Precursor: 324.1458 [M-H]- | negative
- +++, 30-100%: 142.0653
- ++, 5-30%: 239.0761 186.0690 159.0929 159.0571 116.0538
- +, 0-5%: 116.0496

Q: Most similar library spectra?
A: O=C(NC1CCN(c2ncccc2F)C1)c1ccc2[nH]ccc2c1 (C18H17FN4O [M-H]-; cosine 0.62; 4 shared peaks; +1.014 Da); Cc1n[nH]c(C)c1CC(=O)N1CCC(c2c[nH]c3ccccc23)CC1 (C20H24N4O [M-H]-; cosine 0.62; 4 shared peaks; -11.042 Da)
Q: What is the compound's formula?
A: C17H19N5O2
Q: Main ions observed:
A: 142.0653 C10H8N-, 116.0496 C8H6N-
Q: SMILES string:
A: C(=O)(C=C1CCC1)NC(C)c1ccc(-n2cc(C(N)=O)nn2)cc1
Q: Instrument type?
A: Bruker timsTOF Pro 2
Q: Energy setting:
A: 40 eV
Q: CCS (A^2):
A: 190.8
